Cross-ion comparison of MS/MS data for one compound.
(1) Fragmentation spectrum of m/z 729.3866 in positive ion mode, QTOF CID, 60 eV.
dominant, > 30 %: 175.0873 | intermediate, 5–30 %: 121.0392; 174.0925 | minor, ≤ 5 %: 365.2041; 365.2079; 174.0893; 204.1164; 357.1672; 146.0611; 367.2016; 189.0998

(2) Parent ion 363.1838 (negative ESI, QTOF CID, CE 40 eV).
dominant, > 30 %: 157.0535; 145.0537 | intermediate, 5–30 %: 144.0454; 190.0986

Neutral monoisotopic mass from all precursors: 364.1897 from 729.3866 as [2M+H]+, 364.1911 from 363.1838 as [M-H]-.
formula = C21H24N4O2
fragments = from the [2M+H]+ precursor, 175.0873 C10H11N2O+; 174.0925 C11H12NO+; 121.0392 C6H5N2O+
smiles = COc1cccc2[nH]cc(CCNC(=O)c3ccc(NCC4CC4)nc3)c12
name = 6-[(cyclopropylmethyl)amino]-N-[2-(4-methoxy-1H-indol-3-yl)ethyl]pyridine-3-carboxamide
